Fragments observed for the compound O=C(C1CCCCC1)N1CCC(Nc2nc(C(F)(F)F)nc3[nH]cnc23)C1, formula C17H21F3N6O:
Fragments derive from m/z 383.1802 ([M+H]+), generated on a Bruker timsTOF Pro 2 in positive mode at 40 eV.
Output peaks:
70.0657 : 22 C4H8N+
83.0858 : 228 C6H11+
204.0500 : 62 C6H5F3N5+
228.0496 : 37 C8H5F3N5+
244.0816 : 76 C9H9F3N5+
245.0770 : 64
256.0811 : 170 C10H9F3N5+
273.1075 : 999 C10H12F3N6+
CCS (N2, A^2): 183.6
